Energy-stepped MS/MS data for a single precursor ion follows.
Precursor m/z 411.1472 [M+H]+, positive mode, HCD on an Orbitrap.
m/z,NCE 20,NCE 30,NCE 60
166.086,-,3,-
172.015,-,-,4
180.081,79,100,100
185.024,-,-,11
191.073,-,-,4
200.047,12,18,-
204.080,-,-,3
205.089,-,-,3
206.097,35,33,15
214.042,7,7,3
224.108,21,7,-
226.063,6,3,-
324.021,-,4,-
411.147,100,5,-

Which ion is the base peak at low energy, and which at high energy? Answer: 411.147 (C23H24ClN2O3+) and 180.081 (C13H10N+), respectively.
1. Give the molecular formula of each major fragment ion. 224.108 C15H14NO+; 206.097 C15H12N+; 200.047 C9H11ClNO2+; 180.081 C13H10N+
2. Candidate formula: C23H23ClN2O3
3. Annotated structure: COc1cc(NCC(O)Cn2c3ccccc3c3ccccc32)c(OC)cc1Cl
